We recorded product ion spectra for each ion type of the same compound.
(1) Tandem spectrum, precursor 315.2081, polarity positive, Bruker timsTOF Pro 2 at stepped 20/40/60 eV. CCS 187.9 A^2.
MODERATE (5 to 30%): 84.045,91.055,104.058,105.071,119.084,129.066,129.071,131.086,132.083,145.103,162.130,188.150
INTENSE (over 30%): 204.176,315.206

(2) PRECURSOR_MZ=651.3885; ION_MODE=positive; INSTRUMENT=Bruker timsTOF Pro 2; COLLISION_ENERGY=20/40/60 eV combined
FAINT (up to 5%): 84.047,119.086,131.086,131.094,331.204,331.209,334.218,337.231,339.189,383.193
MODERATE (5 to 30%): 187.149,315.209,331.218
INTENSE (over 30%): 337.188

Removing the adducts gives 314.2008 from 315.2081 as [M+H]+, 314.1996 from 651.3885 as [2M+Na]+.
- Elemental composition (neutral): C19H26N2O2
- Formula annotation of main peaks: from the [M+H]+ precursor, 204.176 C14H22N+; 131.086 C10H11+; 129.071 C10H9+; 129.066 C5H9N2O2+; 84.045 C4H6NO+
- Give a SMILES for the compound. CC(C)Cc1ccc(C(NC(=O)C2CCC(=O)N2)C2CC2)cc1
